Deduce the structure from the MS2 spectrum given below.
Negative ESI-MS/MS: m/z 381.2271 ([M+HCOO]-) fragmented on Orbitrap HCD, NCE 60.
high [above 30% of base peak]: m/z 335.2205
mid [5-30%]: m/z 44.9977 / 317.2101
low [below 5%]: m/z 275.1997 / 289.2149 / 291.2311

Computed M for [M+HCOO]-: 381.2271 - 44.9982 = 336.2289
Accurate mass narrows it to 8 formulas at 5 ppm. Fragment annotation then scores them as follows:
C15H33ClN4O2 -0.9 ppm, 91%
C18H34F2OS -2.8 ppm, 94%
C20H32O4 -3.5 ppm, 100%
The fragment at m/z 275.1997 argues against C18H34F2OS, since only C20H32O4 gives a fit, namely C18H27O2-.
C20H32O4 accounts for the largest share of fragment intensity and is selected (-3.5 ppm, RDBE 5).
Diagnostic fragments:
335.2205 C20H31O4-, loss of formic acid from the adduct (CH2O2)
317.2101 C20H29O3-, loss of CH4O3
275.1997 C18H27O2-, loss of C3H6O4
44.9977 CHO2-, loss of C20H32O4
Structural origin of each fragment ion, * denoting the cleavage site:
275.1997 *C(C)CCC1C(=C)CCC2C(C)(C(=O)O)CCCC12C
Compound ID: Dihydroagathic acid; molecular formula C20H32O4; SMILES C=C1CCC2C(C)(C(=O)O)CCCC2(C)C1CCC(C)CC(=O)O
What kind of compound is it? Lipids and lipid-like molecules > Prenol lipids > Diterpenoids
Which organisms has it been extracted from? Pinus sylvestris, Pinus merkusii, Pinus nigra, Juniperus formosana and others
